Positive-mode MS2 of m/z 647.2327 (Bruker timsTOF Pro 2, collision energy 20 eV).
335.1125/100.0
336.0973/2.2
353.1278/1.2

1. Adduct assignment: [2M+Na]+
2. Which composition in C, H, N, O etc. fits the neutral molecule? C16H16N4O3
3. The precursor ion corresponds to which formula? C32H32N8NaO6+
4. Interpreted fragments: 335.1125 C16H16N4NaO3+
